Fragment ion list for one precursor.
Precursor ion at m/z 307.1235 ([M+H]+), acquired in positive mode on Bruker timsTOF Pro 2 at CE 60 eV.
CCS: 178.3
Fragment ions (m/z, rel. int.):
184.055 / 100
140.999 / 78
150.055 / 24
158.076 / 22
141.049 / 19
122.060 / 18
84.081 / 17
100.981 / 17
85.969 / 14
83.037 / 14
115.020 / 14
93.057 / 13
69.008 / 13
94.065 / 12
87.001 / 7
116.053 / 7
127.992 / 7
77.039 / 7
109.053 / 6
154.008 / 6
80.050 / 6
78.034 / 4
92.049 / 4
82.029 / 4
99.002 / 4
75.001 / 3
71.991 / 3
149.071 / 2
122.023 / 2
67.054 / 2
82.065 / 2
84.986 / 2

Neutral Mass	306.1150
Precursor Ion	C14H19N4O2S+
Fragments	184.055 C7H10N3OS+, 158.076 C6H12N3S+, 150.055 C8H8NO2+
Formula	C14H18N4O2S
Smiles	CCCCc1nnc(NC(=O)c2coc(CC3CC3)n2)s1
